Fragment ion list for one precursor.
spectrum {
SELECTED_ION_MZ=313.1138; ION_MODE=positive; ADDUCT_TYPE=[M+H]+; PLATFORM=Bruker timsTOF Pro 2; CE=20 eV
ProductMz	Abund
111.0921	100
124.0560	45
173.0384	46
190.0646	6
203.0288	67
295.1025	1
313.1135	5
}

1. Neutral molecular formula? C13H17FN4O2S
2. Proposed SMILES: Cc1nn(C)c(C)c1S(=O)(=O)NC(C)c1ncccc1F
